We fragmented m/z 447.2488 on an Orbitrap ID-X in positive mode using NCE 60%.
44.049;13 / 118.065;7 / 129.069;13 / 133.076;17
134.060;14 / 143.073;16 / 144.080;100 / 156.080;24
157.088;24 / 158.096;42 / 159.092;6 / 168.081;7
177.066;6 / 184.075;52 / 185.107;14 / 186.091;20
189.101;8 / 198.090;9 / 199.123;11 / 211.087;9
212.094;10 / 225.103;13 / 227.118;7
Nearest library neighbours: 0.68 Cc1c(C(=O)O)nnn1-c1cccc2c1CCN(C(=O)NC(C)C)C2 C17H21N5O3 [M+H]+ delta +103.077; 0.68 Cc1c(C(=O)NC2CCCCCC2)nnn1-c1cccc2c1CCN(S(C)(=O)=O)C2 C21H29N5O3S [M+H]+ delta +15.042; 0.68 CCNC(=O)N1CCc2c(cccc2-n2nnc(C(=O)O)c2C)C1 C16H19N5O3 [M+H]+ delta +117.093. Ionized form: [M+H]+. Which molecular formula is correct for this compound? C25H30N6O2. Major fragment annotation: 158.096 C11H12N+, 157.088 C11H11N+, 156.080 C11H10N+, 144.080 C10H10N+, 143.073 C10H9N+, 134.060 C8H8NO+, 133.076 C8H9N2+, 44.049 C2H6N+. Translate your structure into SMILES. c12c(cccc1-n1nnc(C(=O)Nc3ccc(C(=O)NC(C)C)cc3C)c1C)CN(C)CC2.
